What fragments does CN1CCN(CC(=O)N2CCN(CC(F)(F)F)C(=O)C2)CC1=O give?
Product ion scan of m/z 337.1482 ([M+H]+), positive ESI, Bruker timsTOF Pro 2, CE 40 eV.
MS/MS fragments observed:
266.1119: 19 <C10H15F3N3O2+>, 238.1172: 12 <C9H15F3N3O+>, 195.0747: 30 <C7H10F3N2O+>, 167.0798: 31 <C6H10F3N2+>, 153.0640: 3 <C5H8F3N2+>, 127.0874: 31 <C6H11N2O+>, 99.0922: 100 <C5H11N2+>
CCS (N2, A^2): 176.0
